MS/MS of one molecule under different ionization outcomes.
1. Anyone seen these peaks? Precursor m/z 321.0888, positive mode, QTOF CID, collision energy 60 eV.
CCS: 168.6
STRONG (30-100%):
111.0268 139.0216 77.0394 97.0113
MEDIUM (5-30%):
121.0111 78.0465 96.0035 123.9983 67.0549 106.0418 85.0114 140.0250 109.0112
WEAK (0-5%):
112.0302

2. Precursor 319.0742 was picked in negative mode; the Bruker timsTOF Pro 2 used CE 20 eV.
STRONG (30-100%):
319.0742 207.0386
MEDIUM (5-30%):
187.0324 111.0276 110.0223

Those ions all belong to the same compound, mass 320.0815 from 321.0888 as [M+H]+, 320.0815 from 319.0742 as [M-H]-.
Formula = C13H15F3N2O2S
Fragments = from the [M-H]- precursor, 207.0386 C7H6F3N2O2-; 187.0324 C7H5F2N2O2-; 111.0276 C6H7S-; 110.0223 C3H3F3N-
Smiles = O=C(NC1CCN(CC(F)(F)F)C1=O)c1sccc1CC
